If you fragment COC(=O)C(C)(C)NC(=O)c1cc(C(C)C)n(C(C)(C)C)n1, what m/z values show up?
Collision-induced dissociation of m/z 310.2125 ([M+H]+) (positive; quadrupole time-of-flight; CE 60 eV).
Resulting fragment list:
S (30-100%):
137.0716 [C7H9N2O+]
M (5-30%):
94.0528, 122.0481
Ion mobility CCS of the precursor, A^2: 180.8
